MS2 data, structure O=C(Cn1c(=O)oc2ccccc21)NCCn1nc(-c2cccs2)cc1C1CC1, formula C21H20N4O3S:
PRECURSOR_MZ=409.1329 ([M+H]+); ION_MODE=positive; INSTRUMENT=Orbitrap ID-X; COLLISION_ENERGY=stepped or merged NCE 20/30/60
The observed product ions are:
95.0488 : 11; 104.0491 : 3 <C7H6N+>; 105.0443 : 4 <C6H5N2+>; 148.0389 : 100 <C8H6NO2+>; 163.0321 : 3 <C8H7N2S+>; 191.0636 : 33 <C10H11N2S+>; 219.0764 : 88 <C11H11N2O3+>; 409.1329 : 88 <C21H21N4O3S+>
